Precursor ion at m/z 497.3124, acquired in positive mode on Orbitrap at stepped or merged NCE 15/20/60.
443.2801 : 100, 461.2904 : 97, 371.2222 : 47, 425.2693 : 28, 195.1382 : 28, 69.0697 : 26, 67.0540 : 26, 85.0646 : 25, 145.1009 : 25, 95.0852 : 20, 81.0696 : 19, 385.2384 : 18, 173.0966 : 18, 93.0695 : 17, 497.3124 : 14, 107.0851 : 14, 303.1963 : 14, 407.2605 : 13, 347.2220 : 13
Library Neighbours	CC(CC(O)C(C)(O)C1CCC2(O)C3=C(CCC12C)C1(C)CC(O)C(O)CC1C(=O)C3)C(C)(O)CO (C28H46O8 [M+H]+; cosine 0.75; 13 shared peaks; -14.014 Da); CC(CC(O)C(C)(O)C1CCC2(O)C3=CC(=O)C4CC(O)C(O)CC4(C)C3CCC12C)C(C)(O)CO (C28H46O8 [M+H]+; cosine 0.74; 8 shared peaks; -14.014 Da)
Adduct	[M+H]+
Candidate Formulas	C23H41ClN8O2 (+2.1 ppm), C27H44O8 (+3.0 ppm), C19H45N8O3PS (-4.4 ppm); 55 CHNOPSFCl formulas within 5 ppm
Formula	C27H44O8
Diagnostic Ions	69.0697 = prenyl cation
Np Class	Terpenoids / Steroids
Smiles	CC(O)(CO)CCC(O)C(C)(O)C1CCC2(O)C3=CC(=O)C4CC(O)C(O)CC4(C)C3CCC12C
Reported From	Vitex glabrata, Chenopodium quinoa, Vitex pinnata, among others
